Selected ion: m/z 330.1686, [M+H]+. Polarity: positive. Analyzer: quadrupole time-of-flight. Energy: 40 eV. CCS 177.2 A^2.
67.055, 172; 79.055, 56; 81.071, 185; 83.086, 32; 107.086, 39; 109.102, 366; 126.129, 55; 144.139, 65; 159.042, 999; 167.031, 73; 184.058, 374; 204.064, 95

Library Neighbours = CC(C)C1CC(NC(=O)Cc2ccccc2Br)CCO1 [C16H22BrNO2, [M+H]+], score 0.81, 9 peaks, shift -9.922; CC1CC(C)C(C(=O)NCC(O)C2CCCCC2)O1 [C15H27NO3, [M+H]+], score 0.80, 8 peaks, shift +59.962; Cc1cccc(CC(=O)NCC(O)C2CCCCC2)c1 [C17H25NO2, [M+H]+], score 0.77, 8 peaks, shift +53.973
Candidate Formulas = C12H28NO7P (+3.0 ppm), C17H22F3NO2 (+3.2 ppm), C19H23NO4 (-4.2 ppm), C11H25ClFN5O3 (-5.1 ppm), C13H29Cl2N3O2 (-7.2 ppm); 35 CHNOPSFCl formulas within 10 ppm
Formula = C17H22F3NO2
Fragments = 204.064 C9H9F3NO+; 159.042 C8H6F3+; 109.102 C8H13+; 81.071 C6H9+; 67.055 C5H7+
Rdbe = 6
Smiles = C(CC1CCOC(C)C1)NC(=O)Cc1cccc(C(F)(F)F)c1
